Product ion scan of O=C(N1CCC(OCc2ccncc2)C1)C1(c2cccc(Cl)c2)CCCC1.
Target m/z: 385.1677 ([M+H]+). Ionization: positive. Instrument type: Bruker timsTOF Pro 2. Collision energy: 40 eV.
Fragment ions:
179.063 (100.0)
125.016 (77.7)
179.119 (6.3)
110.060 (3.1)
109.053 (2.9)
